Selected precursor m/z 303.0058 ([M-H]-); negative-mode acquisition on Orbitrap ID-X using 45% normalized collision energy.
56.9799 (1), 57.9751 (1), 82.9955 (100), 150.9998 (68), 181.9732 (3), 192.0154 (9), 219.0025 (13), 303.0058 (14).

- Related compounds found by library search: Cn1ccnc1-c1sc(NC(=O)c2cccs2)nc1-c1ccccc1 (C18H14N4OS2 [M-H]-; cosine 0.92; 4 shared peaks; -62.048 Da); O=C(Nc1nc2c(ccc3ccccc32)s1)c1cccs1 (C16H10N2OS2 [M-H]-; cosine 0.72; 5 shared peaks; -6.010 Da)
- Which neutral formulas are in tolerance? C15H10FO2PS (+2.5 ppm), C14H9FN2OS2 (-3.1 ppm), C10H6F2N2O7 (-4.0 ppm); 38 CHNOPSFCl formulas within 5 ppm
- Neutral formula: C14H9FN2OS2
- Predicted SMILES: O=C(Nc1nc(-c2ccc(F)cc2)cs1)c1cccs1
